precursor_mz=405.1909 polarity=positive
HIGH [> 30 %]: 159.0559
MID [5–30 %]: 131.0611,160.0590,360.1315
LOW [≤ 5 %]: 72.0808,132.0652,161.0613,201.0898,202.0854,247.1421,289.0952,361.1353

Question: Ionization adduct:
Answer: [M+H]+
Question: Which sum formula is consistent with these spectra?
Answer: C21H23F3N4O
Question: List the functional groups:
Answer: amide; tertiary amine; benzene ring; pyridine; imidazole; trifluoromethyl
Question: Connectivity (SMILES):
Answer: CN(C)CCN(Cc1ccc(C(F)(F)F)cc1)C(=O)Cc1cn2ccccc2n1
Question: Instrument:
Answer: Bruker timsTOF Pro 2
Question: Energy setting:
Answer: 40 eV
Question: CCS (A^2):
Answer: 191.1
